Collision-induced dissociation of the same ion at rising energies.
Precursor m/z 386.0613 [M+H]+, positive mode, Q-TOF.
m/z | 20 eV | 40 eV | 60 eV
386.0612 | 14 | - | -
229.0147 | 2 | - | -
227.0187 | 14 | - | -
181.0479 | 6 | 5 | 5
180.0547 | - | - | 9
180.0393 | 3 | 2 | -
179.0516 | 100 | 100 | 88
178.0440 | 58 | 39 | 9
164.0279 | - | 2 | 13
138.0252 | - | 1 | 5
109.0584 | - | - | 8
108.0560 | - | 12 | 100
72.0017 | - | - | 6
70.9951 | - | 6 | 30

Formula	C16H14F3N3OS2
Smiles	Cn1cc(-c2nc(CS(=O)Cc3ccc(C(F)(F)F)cc3)cs2)cn1
